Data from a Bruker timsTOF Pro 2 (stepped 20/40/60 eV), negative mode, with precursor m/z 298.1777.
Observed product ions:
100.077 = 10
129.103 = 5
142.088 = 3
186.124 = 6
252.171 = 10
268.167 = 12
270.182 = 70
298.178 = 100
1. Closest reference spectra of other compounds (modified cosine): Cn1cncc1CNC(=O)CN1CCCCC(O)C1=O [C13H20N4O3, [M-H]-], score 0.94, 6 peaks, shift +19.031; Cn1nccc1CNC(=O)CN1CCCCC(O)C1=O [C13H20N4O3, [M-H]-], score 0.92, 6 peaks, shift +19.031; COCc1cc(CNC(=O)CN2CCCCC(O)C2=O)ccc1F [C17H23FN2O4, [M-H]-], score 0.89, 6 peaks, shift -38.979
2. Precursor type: [M-H]-
3. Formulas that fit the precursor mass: C14H25N3O4 (+1.6 ppm), C11H26FN3O5 (-2.2 ppm), C15H21N7 (-2.9 ppm), C13H28F2NO2P (+8.0 ppm); 14 CHNOPSFCl formulas within 10 ppm
4. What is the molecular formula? C14H25N3O4
5. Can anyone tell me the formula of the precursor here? C14H24N3O4-
6. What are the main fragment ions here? 270.182 C13H24N3O3-; 268.167 C13H22N3O3-; 252.171 C13H22N3O2-; 186.124 C8H16N3O2-; 100.077 C5H10NO-
7. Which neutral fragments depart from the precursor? CO (carbon monoxide) to 270.182, CH2O (formaldehyde) to 268.167
8. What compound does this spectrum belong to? 3-[2-(3-hydroxy-2-oxoazepan-1-yl)acetamido]-N,2,2-trimethylpropanamide
9. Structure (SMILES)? CNC(=O)C(C)(C)CNC(=O)CN1CCCCC(O)C1=O
